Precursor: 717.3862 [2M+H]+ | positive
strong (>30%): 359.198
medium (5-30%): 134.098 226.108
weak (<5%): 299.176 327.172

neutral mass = 358.1893
formula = C20H26N2O4
smiles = COC(=O)C1CCCCN1C(=O)C1CC(=O)N(c2cccc(C)c2C)C1
instrument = Bruker timsTOF Pro 2
collision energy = 40 eV
ccs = 269.8
